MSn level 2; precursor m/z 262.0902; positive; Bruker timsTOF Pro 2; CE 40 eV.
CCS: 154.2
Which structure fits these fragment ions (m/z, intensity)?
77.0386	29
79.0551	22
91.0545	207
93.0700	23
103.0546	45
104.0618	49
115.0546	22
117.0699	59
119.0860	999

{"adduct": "[M+H]+", "neutral_mass": "261.0823", "precursor_ion": "C14H16NO2S+", "fragments": "119.0860 C9H11+, 117.0699 C9H9+, 91.0545 C7H7+", "diagnostic_ions": "91.0545 = benzyl/tropylium; 77.0386 = phenyl", "formula": "C14H15NO2S", "rdbe": "8", "groups": "benzene ring; pyridine", "smiles": "Cc1cc(C)cc(CS(=O)(=O)c2ccccn2)c1"}
